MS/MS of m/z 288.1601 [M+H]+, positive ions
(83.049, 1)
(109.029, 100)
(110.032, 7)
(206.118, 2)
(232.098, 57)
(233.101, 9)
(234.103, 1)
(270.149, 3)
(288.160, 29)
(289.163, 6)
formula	C17H21NO3
fragments	232.098 C13H14NO3+; 109.029 C6H5O2+
rdbe	8
groups	amide; methoxy; benzene ring; furan
smiles	COc1ccc(C(C)(C)C)cc1NC(=O)c1ccc(C)o1
instrument	Bruker timsTOF Pro 2
collision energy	20 eV
ccs	172.2
